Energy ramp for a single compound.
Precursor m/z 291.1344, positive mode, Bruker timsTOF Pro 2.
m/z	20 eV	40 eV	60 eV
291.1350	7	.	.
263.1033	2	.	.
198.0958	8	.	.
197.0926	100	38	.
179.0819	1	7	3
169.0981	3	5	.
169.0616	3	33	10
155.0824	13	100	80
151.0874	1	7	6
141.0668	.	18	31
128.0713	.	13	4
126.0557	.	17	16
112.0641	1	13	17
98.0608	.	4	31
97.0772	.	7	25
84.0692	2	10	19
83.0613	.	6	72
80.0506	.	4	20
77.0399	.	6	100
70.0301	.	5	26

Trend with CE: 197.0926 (C9H13N2O3+) dominant early, 77.0399 (C6H5+) dominant late.
Adduct: [M+H]+
Formula: C15H18N2O4
Smiles: O=C1OCCC1N1CCN(C(=O)Oc2ccccc2)CC1
